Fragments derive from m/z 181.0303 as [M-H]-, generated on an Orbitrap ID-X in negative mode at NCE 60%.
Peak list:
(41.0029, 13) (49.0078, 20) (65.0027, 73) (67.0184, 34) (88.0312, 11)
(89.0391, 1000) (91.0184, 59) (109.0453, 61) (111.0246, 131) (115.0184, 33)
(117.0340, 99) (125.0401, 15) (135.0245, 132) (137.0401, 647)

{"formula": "C9H7FO3", "smiles": "c1(F)cccc2c1OC(C(=O)O)C2"}
